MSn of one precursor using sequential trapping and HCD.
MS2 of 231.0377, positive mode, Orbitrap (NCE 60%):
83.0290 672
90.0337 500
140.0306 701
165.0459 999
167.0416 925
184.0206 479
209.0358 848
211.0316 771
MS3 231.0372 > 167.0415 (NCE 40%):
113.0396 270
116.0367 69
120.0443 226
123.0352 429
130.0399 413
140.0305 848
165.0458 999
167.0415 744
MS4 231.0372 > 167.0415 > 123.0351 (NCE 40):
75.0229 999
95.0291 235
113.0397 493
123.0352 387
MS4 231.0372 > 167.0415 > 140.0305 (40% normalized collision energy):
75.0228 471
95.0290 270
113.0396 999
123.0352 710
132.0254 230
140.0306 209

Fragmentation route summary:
C9H6F3N2O2+ -(CHFO2)-> C8H5F2N2+ -(C2HF)-> C6H4FN2+
C9H6F3N2O2+ -(CHFO2)-> C8H5F2N2+ -(CHN)-> C7H4F2N+
Adduct	[M+H]+
Formula	C9H5F3N2O2
Smiles	O=C(O)c1ccc2nc(C(F)(F)F)[nH]c2c1
